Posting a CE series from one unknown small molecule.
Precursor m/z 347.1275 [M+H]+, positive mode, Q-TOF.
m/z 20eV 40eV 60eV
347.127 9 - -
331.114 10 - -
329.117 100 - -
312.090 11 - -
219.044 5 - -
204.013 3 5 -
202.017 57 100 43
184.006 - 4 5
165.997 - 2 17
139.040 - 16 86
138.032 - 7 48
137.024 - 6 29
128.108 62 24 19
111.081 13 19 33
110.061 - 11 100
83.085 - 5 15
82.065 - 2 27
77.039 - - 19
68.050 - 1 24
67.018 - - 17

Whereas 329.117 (C14H21N2O5S+) is the most intense fragment under gentle conditions, 110.061 (C6H8NO+) prevails under harsh ones.
FORMULA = C14H22N2O6S
SMILES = Cc1oc(C)c(S(N)(=O)=O)c1C(=O)NCCC1(O)CCCOC1
